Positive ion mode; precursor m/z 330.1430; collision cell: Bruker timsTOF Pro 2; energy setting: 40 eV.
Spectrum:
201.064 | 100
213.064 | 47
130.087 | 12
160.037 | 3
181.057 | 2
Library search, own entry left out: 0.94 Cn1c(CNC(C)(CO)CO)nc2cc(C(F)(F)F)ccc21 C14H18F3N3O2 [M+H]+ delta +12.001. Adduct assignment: [M+H]+. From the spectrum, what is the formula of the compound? C15H18F3N3O2. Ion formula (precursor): C15H19F3N3O2+. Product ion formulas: 213.064 C10H8F3N2+; 201.064 C9H8F3N2+; 130.087 C6H12NO2+. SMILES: FC(F)(F)c1ccc2c(c1)nc(CNCC1(CO)COC1)n2C.
